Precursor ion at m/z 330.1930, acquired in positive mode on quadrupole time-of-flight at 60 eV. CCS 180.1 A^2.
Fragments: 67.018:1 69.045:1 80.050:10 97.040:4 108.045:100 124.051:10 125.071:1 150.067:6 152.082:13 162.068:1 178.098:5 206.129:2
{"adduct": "[M+H]+", "precursor_ion": "C17H24N5O2+", "formula": "C17H23N5O2", "rdbe": "9", "groups": "amide, aniline nitrogen, piperidine", "smiles": "CCn1ccnc(N2CCC(NC(=O)c3cc[nH]c3C)CC2)c1=O", "name": "N-[1-(4-ethyl-3-oxo-3,4-dihydropyrazin-2-yl)piperidin-4-yl]-2-methyl-1H-pyrrole-3-carboxamide"}
